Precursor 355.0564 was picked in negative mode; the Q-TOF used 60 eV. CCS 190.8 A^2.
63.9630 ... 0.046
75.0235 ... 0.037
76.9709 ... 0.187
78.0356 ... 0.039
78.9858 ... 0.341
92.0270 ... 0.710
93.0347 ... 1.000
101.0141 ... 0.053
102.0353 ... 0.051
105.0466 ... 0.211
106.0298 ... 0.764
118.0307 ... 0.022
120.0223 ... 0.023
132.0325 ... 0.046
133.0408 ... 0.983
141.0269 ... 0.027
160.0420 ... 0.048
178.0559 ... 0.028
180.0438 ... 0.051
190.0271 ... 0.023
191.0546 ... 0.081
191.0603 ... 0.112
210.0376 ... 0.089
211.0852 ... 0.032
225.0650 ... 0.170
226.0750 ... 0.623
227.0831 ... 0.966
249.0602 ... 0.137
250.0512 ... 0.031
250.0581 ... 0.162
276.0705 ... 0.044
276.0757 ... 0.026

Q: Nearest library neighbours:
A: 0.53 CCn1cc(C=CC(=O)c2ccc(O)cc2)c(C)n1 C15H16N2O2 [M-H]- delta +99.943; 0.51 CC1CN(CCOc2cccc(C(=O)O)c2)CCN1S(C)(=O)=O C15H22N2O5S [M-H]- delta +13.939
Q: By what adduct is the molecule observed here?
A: [M-H]-
Q: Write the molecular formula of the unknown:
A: C15H14F2N2O4S
Q: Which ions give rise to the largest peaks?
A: 227.0831 C13H11N2O2-, 226.0750 C13H10N2O2-, 133.0408 C7H5N2O-, 106.0298 C6H4NO-, 93.0347 C6H5O-, 92.0270 C6H4O-, 78.9858 CH3O2S-, 76.9709 CHO2S-
Q: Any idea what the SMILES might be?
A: c1(C(=O)Nc2ccc(NS(C)(=O)=O)cc2)cccc(OC(F)F)c1
